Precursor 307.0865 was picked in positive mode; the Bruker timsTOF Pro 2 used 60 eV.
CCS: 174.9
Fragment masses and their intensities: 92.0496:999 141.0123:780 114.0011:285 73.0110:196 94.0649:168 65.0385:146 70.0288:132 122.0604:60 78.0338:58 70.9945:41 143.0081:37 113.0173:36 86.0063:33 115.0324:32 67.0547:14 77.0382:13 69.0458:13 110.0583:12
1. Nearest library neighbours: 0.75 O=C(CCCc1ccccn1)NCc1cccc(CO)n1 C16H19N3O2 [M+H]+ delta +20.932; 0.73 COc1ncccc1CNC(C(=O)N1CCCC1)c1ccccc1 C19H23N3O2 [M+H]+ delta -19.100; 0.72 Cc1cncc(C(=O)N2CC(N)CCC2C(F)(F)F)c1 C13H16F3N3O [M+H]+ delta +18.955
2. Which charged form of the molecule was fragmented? [M+H]+
3. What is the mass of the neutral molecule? 306.0787
4. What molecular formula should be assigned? C13H14N4O3S
5. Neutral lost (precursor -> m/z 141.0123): C8H10N2O2
6. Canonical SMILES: COc1ncccc1CNC(=O)C(=O)Nc1nc(C)cs1
7. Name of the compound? N'-[(2-methoxypyridin-3-yl)methyl]-N-(4-methyl-1,3-thiazol-2-yl)ethanediamide
